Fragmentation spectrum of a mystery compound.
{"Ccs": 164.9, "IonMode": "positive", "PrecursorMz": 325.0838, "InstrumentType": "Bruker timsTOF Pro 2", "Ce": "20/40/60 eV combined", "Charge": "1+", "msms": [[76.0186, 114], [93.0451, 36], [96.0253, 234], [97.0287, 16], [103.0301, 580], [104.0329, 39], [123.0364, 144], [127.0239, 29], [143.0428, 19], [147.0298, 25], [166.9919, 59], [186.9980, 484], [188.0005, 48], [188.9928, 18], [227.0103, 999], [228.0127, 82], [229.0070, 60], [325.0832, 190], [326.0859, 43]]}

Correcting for [M+H]+, the parent compound comes out at 325.0838 - 1.0073 = 324.0765 Da.
formula_candidates=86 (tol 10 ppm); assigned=C12H15F3N2O3S; error=+3.0 ppm; rdbe=5
Subformula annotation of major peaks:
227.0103 C6H6F3N2O2S+, loss of C6H10O
76.0186 C5H2N+, loss of C7H14F3NO3S
Correct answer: CC1(NS(=O)(=O)c2cccnc2C(F)(F)F)CCOCC1 with formula C12H15F3N2O3S
